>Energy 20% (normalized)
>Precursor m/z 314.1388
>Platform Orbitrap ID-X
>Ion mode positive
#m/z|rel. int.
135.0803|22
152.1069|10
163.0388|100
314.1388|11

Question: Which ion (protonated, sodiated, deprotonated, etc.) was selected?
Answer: [M+H]+
Question: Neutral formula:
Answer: C18H19NO4
Question: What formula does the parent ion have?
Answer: C18H20NO4+
Question: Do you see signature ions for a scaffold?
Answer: 163.0388 = caffeoyl acylium
Question: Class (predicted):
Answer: Benzenoids / Phenols
Question: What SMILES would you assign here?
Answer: COc1ccc(CCNC(=O)C=Cc2ccc(O)c(O)c2)cc1
Question: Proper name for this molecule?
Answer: N-Caffeoyl O-methyltyramine
